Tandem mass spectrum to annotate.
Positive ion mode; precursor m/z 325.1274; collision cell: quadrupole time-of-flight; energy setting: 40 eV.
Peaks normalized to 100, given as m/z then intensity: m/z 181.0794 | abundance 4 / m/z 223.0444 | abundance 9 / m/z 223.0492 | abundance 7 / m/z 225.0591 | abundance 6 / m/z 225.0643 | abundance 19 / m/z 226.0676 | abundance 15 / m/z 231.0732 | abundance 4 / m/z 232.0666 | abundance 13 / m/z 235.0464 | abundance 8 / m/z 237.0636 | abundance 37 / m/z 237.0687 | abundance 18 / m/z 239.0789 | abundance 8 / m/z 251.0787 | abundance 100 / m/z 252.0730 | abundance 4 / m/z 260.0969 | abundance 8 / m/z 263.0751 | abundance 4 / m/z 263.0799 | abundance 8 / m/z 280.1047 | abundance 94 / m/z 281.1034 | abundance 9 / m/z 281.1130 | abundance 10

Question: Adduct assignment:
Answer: [M+H]+
Question: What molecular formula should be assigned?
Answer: C15H15F3N4O
Question: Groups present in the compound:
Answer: amide, secondary amine, aniline nitrogen, benzene ring, pyridine, piperazine, trifluoromethyl
Question: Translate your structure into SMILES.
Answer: NC(=O)C1CN(c2cc(C(F)(F)F)nc3ccccc23)CCN1
